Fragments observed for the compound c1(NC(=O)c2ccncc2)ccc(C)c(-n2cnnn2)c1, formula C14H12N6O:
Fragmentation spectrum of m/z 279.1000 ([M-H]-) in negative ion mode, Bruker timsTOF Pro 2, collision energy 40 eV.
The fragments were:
78.0345 19 C5H4N-
129.0460 12
144.0569 2 C8H6N3-
145.0646 3
158.0358 54
172.0516 100
224.0818 3
235.0620 3
